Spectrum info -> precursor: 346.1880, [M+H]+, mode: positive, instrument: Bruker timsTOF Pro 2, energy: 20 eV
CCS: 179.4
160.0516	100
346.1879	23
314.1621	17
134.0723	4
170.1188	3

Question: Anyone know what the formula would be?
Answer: C17H23N5O3
Question: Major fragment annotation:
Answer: 314.1621 C16H20N5O2+, 160.0516 C8H6N3O+, 134.0723 C7H8N3+
Question: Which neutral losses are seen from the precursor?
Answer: CH4O (methanol) to 314.1621
Question: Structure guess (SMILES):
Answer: C1(C(C)NC(=O)c2cnn3ccc(C)nc23)CCN(C(=O)OC)CC1
